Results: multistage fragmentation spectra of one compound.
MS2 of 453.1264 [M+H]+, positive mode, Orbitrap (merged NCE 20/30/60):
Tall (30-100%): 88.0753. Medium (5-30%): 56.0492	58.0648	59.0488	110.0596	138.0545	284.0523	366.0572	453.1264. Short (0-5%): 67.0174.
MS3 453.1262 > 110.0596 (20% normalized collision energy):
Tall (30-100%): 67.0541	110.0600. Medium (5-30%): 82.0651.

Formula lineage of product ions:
C19H25N4O5S2+ -(C13H17N3O4S2)-> C6H8NO+
1. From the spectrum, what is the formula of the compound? C19H24N4O5S2
2. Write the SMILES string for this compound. COCCN1CC(C(=O)Nc2nc3ccc(S(=O)(=O)N4CCCC4)cc3s2)CC1=O
